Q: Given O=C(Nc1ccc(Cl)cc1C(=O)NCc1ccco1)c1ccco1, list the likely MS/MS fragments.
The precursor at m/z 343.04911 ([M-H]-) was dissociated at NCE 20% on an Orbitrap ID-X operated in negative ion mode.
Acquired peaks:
m/z интенсивность
220.01618 0.050
245.01140 0.064
275.02204 0.129
343.04814 1.000
